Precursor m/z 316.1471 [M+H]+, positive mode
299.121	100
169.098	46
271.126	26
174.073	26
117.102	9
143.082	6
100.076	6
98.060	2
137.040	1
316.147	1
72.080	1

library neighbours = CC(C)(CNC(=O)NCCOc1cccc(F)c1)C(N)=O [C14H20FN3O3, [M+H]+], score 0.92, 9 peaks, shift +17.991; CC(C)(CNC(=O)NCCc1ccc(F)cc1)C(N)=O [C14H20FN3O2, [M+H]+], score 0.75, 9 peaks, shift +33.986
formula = C14H19F2N3O3
fragments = 299.121 C14H17F2N2O3+, 271.126 C13H17F2N2O2+, 174.073 C8H10F2NO+, 169.098 C8H13N2O2+, 143.082 C6H11N2O2+, 117.102 C5H13N2O+, 100.076 C5H10NO+
rdbe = 6
smiles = CC(C)(CNC(=O)NCCOc1ccc(F)c(F)c1)C(N)=O
instrument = Bruker timsTOF Pro 2
collision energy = 20 eV
ccs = 171.2
